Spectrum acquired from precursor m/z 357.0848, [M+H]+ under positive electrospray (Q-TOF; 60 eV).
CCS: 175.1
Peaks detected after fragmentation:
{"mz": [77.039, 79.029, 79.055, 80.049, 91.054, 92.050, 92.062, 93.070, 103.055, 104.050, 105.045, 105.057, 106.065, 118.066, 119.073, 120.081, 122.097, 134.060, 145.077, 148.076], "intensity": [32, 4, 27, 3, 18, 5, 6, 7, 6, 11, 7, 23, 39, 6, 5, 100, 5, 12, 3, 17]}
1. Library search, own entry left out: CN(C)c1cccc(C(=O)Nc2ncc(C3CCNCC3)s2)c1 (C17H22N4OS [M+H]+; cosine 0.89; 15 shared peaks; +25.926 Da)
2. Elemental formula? C17H16N4OS2
3. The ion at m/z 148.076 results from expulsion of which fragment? C8H7N3S2
4. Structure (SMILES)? CN(C)c1cccc(C(=O)Nc2ccc(Sc3nncs3)cc2)c1
